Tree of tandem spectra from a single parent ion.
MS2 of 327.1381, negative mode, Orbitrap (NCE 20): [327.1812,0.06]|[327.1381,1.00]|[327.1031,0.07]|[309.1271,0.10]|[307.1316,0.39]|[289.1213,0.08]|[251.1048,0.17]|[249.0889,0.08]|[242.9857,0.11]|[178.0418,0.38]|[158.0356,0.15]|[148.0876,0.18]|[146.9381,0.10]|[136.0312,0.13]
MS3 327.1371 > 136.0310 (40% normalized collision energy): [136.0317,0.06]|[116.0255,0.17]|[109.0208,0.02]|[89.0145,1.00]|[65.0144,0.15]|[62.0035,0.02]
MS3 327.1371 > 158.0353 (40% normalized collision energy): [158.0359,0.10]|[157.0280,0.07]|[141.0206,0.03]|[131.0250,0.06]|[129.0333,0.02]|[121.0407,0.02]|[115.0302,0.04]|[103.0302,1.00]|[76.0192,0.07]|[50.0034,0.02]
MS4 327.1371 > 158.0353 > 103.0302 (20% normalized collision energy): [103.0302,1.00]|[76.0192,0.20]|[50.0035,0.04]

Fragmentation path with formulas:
C16H16FN6O- -(C10H13N3O)-> C6H3FN3-
C16H16FN6O- -(C8H12FN3)-> C8H4N3O- -(C2HNO)-> C6H3N2-
What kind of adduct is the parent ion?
[M-H]-
Which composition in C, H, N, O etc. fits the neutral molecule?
C16H17FN6O
Putative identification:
6-({[(2R,5S)-5-(3-cyclopropyl-1H-1,2,4-triazol-5-yl)oxolan-2-yl]methyl}amino)-5-fluoropyridine-3-carbonitrile
SMILES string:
N#Cc1cnc(NCC2CCC(c3nc(C4CC4)n[nH]3)O2)c(F)c1
